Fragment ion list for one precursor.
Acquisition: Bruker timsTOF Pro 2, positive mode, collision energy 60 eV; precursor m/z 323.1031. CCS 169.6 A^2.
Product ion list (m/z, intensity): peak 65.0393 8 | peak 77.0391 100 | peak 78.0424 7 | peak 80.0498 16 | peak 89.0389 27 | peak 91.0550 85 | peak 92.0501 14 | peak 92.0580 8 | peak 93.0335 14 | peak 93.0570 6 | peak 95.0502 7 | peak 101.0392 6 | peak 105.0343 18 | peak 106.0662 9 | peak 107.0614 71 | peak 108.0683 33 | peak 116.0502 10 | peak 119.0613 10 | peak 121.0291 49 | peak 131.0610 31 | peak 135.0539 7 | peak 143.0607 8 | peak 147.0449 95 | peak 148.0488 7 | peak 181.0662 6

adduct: [M+H]+
neutral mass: 322.0954
formula: C18H14N2O4
smiles: CC(=O)Nc1ccc(NC(=O)c2cc(=O)c3ccccc3o2)cc1
